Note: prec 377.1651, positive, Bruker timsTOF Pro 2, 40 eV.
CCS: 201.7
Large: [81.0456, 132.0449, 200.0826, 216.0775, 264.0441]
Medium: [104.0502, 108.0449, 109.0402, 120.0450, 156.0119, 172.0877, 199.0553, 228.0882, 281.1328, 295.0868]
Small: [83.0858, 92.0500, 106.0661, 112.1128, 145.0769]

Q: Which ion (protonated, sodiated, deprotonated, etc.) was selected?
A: [M+H]+
Q: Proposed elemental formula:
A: C18H24N4O3S
Q: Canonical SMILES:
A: CN(C1CCCCC1)S(=O)(=O)c1ccc(NC(=O)Cn2cccn2)cc1
